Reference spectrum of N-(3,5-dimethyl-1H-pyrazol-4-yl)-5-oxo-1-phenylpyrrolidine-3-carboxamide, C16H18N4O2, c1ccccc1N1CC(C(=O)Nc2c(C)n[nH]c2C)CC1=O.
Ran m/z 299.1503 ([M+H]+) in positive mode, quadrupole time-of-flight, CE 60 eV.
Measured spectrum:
77.0385 57 C6H5+
79.0540 21 C6H7+
95.0604 24 C5H7N2+
104.0496 3 C7H6N+
106.0654 100 C7H8N+
110.0715 3 C5H8N3+
112.0871 5 C5H10N3+
117.0575 3 C8H7N+
148.0872 3 C8H10N3+
166.0975 7 C8H12N3O+
